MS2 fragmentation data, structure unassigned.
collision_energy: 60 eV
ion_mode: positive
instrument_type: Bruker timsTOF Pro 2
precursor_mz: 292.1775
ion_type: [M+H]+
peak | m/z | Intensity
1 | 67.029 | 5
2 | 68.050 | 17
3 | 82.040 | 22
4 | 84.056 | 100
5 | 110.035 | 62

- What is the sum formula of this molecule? C14H21N5O2
- Structure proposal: CCCCn1nccc1NC(=O)NCc1c(C)noc1C
